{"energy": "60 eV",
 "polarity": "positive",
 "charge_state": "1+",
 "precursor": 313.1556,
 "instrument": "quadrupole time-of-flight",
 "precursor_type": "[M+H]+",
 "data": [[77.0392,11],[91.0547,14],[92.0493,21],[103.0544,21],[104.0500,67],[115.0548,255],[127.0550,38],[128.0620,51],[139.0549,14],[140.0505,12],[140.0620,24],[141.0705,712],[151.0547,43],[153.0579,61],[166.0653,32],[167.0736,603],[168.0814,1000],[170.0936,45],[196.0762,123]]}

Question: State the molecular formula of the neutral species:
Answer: C18H20N2O3
Question: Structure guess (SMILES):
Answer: c1(-c2ccc(C(=O)NC(C)(C)C(=O)OC)c(C)n2)ccccc1
Question: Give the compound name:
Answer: methyl 2-methyl-2-[(2-methyl-6-phenylpyridin-3-yl)formamido]propanoate
